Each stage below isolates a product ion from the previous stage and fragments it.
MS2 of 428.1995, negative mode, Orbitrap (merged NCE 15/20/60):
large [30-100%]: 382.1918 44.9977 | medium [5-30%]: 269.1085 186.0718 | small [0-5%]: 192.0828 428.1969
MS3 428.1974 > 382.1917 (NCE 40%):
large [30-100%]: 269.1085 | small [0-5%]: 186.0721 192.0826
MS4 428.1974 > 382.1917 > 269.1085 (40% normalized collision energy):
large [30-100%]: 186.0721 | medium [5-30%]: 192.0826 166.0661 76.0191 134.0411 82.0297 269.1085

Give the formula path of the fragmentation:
C23H27FN3O4- -(CH2O2)-> C22H25FN3O2- -(C3H12FNO2)-> C19H13N2-
Adduct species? [M+HCOO]-. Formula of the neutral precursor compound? C22H26FN3O2. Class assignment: Phenylpyridines. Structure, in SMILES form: Cc1c(F)cc(C(=O)NC2CC2)cc1-c1ccc(C(=O)NCC(C)(C)C)cn1. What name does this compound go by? Losmapimod.
